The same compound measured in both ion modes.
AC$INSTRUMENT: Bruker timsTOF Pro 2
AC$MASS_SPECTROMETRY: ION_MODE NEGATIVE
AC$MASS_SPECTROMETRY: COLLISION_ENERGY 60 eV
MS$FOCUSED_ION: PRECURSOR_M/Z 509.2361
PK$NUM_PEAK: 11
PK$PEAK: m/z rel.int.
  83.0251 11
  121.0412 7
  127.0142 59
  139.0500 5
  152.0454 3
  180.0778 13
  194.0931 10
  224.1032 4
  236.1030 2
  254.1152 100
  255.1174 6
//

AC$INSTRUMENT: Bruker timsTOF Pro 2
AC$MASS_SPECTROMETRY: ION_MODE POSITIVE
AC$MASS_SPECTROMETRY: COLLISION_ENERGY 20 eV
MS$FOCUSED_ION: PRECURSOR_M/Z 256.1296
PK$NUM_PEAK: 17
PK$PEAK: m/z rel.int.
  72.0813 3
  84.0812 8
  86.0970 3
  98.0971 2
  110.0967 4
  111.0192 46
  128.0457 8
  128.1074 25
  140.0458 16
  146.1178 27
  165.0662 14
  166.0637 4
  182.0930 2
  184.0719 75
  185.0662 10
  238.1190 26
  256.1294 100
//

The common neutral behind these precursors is 255.1217 from 509.2361 as [2M-H]-, 255.1223 from 256.1296 as [M+H]+.
Question: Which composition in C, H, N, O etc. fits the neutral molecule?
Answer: C11H17N3O4
Question: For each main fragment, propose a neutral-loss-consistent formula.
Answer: from the [M+H]+ precursor, 238.1190 C11H16N3O3+, 184.0719 C7H10N3O3+, 146.1178 C7H16NO2+, 128.1074 C7H14NO+, 111.0192 C4H3N2O2+
Question: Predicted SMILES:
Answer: CC1(C)CN(C(=O)c2cc(=O)[nH][nH]2)CC(CO)O1
